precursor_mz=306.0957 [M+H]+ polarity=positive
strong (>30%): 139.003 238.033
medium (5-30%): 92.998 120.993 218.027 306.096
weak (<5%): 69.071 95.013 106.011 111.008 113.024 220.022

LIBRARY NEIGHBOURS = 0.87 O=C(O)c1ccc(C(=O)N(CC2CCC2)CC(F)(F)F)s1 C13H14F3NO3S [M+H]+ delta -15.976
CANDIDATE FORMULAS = C8H20NO9P (+2.8 ppm), C13H14F3NO4 (+3.1 ppm), C11H19F4NS2 (-3.5 ppm), C8H21ClN3O5P (-7.6 ppm), C16H19NOS2 (-7.8 ppm); 47 CHNOPSFCl formulas within 10 ppm
FORMULA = C13H14F3NO4
SMILES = O=C(O)c1coc(C(=O)N(CC2CCC2)CC(F)(F)F)c1
INSTRUMENT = Bruker timsTOF Pro 2
COLLISION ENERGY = 20/40/60 eV combined
CCS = 164.1
